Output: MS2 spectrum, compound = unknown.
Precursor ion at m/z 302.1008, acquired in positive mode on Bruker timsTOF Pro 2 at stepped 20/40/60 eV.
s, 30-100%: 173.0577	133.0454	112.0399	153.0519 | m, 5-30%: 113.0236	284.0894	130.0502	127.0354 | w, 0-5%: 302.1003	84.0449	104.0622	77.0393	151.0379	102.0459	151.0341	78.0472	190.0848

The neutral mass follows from [M+H]+ as 302.1008 - 1.0073 = 301.0935 Da.
Mass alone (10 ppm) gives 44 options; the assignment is C14H14F3NO3, error +3.1 ppm, RDBE 7.
Key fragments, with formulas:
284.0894 C14H13F3NO2+, loss of water (H2O)
173.0577 C9H8F3+, loss of C5H7NO3
130.0502 C5H8NO3+, loss of C9H7F3
127.0354 C7H5F2+, loss of C7H10FNO3
113.0236 C5H5O3+, loss of C9H10F3N
112.0399 C5H6NO2+, loss of C9H9F3O
84.0449 C4H6NO+, loss of C10H9F3O2
Substructure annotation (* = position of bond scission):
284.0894 *C(=O)C1CC1C(=O)NC(C)c1ccc(C(F)(F)F)cc1
173.0577 *C(C)c1ccc(C(F)(F)F)cc1
130.0502 *NC(=O)C1CC1C(=O)O
113.0236 *C(=O)C1CC1C(=O)O
The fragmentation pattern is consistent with CC(NC(=O)C1CC1C(=O)O)c1ccc(C(F)(F)F)cc1, formula C14H14F3NO3.
